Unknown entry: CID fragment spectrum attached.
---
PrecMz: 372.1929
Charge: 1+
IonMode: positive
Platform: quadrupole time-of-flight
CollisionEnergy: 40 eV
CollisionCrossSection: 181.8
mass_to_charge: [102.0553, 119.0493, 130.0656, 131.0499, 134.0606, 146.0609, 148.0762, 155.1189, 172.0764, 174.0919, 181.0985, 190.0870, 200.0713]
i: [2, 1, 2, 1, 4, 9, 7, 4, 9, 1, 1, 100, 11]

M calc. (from [M+H]+): 372.1929 - 1.0073 = 371.1856 Da
Even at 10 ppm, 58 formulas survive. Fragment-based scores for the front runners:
C13H25N9O2S +1.2 ppm, 90%
C20H25N3O4 +3.0 ppm, 97%
C14H26N7O3P +5.8 ppm, 90%
C15H23F2N7O2 -6.8 ppm, 89%
Formula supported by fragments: C20H25N3O4, +3.0 ppm, RDBE 10.
Explaining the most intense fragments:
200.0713 C12H10NO2+, loss of C8H16N2O2
190.0870 C11H12NO2+, loss of C9H14N2O2
172.0764 C11H10NO+, loss of C9H16N2O3
148.0762 C9H10NO+, loss of C11H16N2O3
146.0609 C9H8NO+, loss of C11H18N2O3
Give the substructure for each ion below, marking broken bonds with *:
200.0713 *C(=O)C(*)(C)CN1Cc2ccccc2C1=O
190.0870 *C(C)(O)CN1Cc2ccccc2C1=O
172.0764 *C(*)(C)CN1Cc2ccccc2C1=O
148.0762 *CN1Cc2ccccc2C1=O
Taken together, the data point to CC(O)(CN1Cc2ccccc2C1=O)C(=O)N1CC(NC(=O)C2CCC2)C1 (C20H25N3O4).
